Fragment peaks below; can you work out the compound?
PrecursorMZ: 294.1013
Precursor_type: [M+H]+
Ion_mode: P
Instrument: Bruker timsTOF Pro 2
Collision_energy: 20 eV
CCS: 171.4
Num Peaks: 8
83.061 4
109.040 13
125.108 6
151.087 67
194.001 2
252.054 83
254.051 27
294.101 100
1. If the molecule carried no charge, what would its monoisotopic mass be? 293.0931
2. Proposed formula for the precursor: C14H17ClN3O2+
3. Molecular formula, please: C14H16ClN3O2
4. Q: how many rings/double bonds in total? 8
5. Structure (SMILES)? Cc1c(C(=O)Nc2ccc(O)c(Cl)c2)cnn1C(C)C
6. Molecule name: N-(3-chloro-4-hydroxyphenyl)-5-methyl-1-(propan-2-yl)-1H-pyrazole-4-carboxamide
